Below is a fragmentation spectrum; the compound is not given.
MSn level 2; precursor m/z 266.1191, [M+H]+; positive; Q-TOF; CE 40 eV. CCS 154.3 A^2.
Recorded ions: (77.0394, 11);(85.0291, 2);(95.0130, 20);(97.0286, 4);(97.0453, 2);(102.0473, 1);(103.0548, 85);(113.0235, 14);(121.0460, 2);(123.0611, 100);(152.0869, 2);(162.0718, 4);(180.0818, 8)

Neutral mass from [M+H]+: 266.1191 - 1.0073 = 265.1118 Da.
17 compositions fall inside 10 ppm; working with C14H16FNO3 (+1.5 ppm; RDBE 7).
Assigned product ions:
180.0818 C10H11FNO+, loss of C4H6O2
162.0718 C10H9FN+, loss of C4H8O3
123.0611 C8H8F+, loss of C6H9NO3
113.0235 C5H5O3+, loss of C9H12FN
97.0286 C5H5O2+, loss of C9H12FNO
95.0130 C5H3O2+, loss of C9H14FNO
Structure: CN(CCc1ccc(F)cc1)C(=O)C1(C(=O)O)CC1 (C14H16FNO3).
